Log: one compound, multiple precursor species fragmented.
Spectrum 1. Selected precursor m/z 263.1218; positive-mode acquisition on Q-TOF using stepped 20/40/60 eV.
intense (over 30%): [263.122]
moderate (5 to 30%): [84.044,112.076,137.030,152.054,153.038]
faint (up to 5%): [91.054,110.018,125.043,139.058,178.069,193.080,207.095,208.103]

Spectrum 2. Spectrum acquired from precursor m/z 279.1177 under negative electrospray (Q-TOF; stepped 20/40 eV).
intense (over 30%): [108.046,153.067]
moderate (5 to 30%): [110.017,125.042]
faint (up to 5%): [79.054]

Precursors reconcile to 280.1251 from 263.1218 as [M+H-H2O]+; 280.1250 from 279.1177 as [M-H]-.
Formula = C14H20N2O2S
Fragments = from the [M-H]- precursor, 153.067 C7H9N2O2-, 125.042 C7H9S-, 108.046 C6H6NO-, 79.054 C6H7-
Smiles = CCc1sc(C(=O)NC2CCNC(=O)CC2)cc1C
